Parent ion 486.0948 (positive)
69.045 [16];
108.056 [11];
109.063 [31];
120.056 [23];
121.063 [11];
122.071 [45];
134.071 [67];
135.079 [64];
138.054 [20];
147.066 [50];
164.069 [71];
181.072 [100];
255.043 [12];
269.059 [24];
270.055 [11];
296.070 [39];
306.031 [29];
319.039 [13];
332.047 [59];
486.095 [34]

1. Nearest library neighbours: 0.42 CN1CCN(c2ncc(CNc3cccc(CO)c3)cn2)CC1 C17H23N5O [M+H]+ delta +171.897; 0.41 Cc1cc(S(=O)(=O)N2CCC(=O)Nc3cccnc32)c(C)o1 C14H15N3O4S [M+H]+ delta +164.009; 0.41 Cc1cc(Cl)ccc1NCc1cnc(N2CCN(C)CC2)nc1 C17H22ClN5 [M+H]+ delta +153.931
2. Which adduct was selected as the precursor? [M+H]+
3. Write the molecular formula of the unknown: C20H17Cl2N9O2
4. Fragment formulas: 332.047 C15H12Cl2N5+, 181.072 C7H9N4O2+, 147.066 C7H7N4+, 135.079 C7H9N3+, 134.071 C7H8N3+
5. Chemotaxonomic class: Diazines / Pyrimidines and pyrimidine derivatives
6. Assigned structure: Nc1nc(NCCNc2ncc(-n3ccnc3)c(-c3ccc(Cl)cc3Cl)n2)ccc1[N+](=O)[O-]
7. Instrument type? Orbitrap ID-X
8. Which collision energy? NCE 20/45/60 merged
